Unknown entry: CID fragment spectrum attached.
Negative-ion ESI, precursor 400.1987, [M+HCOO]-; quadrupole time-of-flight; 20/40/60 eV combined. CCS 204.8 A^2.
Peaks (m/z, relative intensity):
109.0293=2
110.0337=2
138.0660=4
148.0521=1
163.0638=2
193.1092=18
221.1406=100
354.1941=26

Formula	C19H25N5O2
Smiles	CCOc1cc(NC2CCN(C(=O)NCc3ccccc3)CC2)ncn1
Name	N-benzyl-4-[(6-ethoxypyrimidin-4-yl)amino]piperidine-1-carboxamide
